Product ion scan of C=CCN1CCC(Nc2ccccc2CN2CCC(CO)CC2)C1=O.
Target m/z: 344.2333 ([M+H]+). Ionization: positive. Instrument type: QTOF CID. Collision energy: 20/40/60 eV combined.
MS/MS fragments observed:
strong (>30%): 132.081 [C9H10N+] 229.134 [C14H17N2O+]
medium (5-30%): 117.058 [C8H7N+] 122.060 [C7H8NO+] 144.081 [C10H10N+] 344.233 [C20H30N3O2+]
weak (<5%): 91.055 [C7H7+] 115.055 [C9H7+]
CCS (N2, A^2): 182.3
